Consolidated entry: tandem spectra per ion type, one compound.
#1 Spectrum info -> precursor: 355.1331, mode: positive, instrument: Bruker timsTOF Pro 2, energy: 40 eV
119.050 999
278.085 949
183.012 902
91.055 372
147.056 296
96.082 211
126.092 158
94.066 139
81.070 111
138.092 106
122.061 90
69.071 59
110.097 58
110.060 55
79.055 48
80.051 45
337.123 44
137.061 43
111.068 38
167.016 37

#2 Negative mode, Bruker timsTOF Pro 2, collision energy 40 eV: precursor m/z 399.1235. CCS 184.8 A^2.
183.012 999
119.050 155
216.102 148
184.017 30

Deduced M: 354.1258 from 355.1331 as [M+H]+; 354.1253 from 399.1235 as [M+HCOO]-.
From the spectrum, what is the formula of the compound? C16H22N2O5S. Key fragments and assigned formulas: from the [M+HCOO]- precursor, 183.012 C8H7O3S-, 119.050 C8H7O-. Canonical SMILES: CNC(=O)CC1(O)CCCN(S(=O)(=O)c2ccc3c(c2)COC3)C1. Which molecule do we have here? 2-[1-(1,3-dihydro-2-benzofuran-5-sulfonyl)-3-hydroxypiperidin-3-yl]-N-methylacetamide.
